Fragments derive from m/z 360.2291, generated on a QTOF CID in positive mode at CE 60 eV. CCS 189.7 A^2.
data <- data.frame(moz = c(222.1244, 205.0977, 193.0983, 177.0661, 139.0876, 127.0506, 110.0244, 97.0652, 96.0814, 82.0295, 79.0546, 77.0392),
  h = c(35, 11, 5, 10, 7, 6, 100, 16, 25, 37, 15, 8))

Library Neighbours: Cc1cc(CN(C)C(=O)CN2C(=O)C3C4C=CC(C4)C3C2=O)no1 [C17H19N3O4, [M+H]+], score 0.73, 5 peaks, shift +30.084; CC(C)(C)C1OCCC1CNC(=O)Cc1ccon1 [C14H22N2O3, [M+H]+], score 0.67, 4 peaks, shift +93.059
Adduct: [M+H]+
Neutral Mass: 359.2209
Formula: C20H29N3O3
Rdbe: 8
Groups: amide; piperazine; pyrrolidine
Smiles: Cc1ncoc1C(=O)N1C2CCC1CN(C(=O)CC1C(C)(C)C1(C)C)C2
